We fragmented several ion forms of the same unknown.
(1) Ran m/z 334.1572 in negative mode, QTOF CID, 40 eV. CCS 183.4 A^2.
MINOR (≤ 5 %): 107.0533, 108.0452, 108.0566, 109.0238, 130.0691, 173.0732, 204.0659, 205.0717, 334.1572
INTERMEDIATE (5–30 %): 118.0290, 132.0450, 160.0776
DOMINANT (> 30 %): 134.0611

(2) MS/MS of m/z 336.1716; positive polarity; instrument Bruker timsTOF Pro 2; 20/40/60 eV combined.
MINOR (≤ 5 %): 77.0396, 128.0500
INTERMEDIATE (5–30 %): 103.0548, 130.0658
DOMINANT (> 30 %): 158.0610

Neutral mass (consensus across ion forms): 335.1645 from 334.1572 as [M-H]-; 335.1643 from 336.1716 as [M+H]+
formula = C20H21N3O2
fragments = from the [M+H]+ precursor, 158.0610 C10H8NO+, 130.0658 C9H8N+, 103.0548 C8H7+
smiles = c1cccc2c1c(C(=O)N1CCN(c3ccccc3O)CC1)cn2C
